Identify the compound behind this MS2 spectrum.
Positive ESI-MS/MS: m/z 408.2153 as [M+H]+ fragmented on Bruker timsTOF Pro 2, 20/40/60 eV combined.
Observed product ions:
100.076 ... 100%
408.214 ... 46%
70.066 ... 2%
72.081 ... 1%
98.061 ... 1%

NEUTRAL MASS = 407.2070
PRECURSOR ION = C21H26N7O2+
FRAGMENTS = 100.076 C5H10NO+
DIAGNOSTIC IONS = 100.076 = methylene-morpholinium
FORMULA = C21H25N7O2
RDBE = 13
GROUPS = amide; tertiary amine; benzene ring; morpholine; pyrazole
SMILES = O=C(CCN1CCOCC1)Nc1cccc(CNc2cncc(-n3cccn3)n2)c1
